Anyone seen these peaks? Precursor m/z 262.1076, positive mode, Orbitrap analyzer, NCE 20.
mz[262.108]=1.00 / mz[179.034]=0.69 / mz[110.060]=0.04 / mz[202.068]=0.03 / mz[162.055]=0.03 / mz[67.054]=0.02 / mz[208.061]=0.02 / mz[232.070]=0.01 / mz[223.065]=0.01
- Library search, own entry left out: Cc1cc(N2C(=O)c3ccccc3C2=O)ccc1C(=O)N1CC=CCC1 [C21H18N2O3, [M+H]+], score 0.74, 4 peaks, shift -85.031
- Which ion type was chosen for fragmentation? [M+H]+
- Formula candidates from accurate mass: C14H15NO4 (+0.8 ppm), C12H17F2NOS (+1.7 ppm), C15H11N5 (-4.3 ppm); 10 CHNOPSFCl formulas within 5 ppm
- Molecular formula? C14H15NO4
- Major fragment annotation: 179.034 C9H7O4+; 162.055 C9H8NO2+; 110.060 C6H8NO+
- Tentative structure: O=C(O)COc1ccc(C(=O)N2CC=CCC2)cc1
